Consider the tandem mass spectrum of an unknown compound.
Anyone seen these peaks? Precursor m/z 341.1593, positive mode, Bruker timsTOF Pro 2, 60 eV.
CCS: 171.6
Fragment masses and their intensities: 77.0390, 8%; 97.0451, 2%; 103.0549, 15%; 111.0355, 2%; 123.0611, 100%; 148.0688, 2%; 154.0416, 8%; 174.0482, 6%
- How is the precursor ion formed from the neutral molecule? [M+H]+
- What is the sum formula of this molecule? C16H19F3N4O
- Which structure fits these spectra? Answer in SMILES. Cc1cc(F)ccc1CC(C)NC(=O)Nc1ccn(CC(F)F)n1
- What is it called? 3-[1-(2,2-difluoroethyl)-1H-pyrazol-3-yl]-1-[1-(4-fluoro-2-methylphenyl)propan-2-yl]urea
